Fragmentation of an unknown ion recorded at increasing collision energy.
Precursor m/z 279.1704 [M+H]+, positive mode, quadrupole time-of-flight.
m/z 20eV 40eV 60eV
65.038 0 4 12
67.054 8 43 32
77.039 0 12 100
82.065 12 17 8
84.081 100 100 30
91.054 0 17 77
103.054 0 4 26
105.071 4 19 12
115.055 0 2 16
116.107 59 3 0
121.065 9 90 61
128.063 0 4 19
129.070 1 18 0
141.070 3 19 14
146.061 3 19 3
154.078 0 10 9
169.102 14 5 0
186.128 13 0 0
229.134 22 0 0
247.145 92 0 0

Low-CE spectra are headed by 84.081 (C5H10N+); high-CE spectra are headed by 77.039 (C6H5+).
- Fragment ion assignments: 247.145 C14H19N2O2+, 229.134 C14H17N2O+, 146.061 C9H8NO+, 121.065 C8H9O+, 116.107 C6H14NO+, 105.071 C8H9+, 103.054 C8H7+, 91.054 C7H7+
- Neutral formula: C15H22N2O3
- SMILES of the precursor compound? c1c(CO)cccc1CNC(=O)NCC1(OC)CCC1
